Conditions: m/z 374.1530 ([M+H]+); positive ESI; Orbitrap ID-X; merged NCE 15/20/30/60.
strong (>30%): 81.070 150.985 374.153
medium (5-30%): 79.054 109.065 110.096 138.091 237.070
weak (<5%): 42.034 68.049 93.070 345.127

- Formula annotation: C19H23N3O3S
- 2D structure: O=C(c1cc2occc2s1)N1CCN(C(=O)C2CC23CCNCC3)CC1
